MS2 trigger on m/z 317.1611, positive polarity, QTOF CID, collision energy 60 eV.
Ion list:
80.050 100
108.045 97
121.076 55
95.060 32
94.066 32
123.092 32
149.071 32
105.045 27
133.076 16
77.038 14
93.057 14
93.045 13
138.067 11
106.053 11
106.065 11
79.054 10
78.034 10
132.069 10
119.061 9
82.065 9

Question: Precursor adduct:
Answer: [M+H]+
Question: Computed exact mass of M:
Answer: 316.1535
Question: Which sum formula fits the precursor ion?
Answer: C16H21N4O3+
Question: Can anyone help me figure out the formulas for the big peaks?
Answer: 121.076 C7H9N2+, 108.045 C6H6NO+, 95.060 C5H7N2+, 94.066 C6H8N+, 80.050 C5H6N+
Question: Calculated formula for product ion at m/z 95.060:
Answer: C5H7N2+
Question: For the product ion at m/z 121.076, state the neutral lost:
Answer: C9H12N2O3
Question: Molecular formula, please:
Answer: C16H20N4O3
Question: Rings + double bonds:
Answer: 9
Question: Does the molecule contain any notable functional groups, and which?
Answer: amide; phenol; pyridine; pyrazole
Question: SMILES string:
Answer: CC1Cc2c(nn(C)c2C(=O)NCc2ccc(O)nc2)C(C)O1
